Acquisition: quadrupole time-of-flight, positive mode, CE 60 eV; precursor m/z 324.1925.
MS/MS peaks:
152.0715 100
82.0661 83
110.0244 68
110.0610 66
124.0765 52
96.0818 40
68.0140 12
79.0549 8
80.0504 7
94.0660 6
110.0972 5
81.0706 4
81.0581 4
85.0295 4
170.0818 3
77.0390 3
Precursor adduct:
[M+H]+
Exact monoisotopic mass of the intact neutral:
323.1845
Annotated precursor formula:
C16H26N3O4+
Fragmentation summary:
152.0715 C8H10NO2+; 124.0765 C7H10NO+; 110.0610 C6H8NO+; 110.0244 C5H4NO2+; 82.0661 C5H8N+
Can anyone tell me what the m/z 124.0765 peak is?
C7H10NO+
Neutral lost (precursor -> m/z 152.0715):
C8H16N2O2
From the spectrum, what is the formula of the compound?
C16H25N3O4
DBE:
6
Key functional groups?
amide, alcohol, piperidine
Top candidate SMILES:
CNC(=O)CC1(O)CCCN(C(=O)c2nc(C(C)C)oc2C)C1
